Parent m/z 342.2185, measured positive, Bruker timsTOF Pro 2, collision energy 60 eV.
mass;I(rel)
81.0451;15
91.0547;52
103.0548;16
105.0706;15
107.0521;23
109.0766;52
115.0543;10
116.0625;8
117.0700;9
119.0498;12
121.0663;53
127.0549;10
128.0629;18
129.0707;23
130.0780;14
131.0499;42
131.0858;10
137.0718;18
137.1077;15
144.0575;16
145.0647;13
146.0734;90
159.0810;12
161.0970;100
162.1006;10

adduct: [M+H]+
neutral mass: 341.2103
precursor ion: C20H28N3O2+
formula: C20H27N3O2
rdbe: 9
groups: methoxy; secondary amine; benzene ring; imidazole
smiles: CCn1ccnc1C1OCCC1NC1CCc2ccc(OC)cc2C1
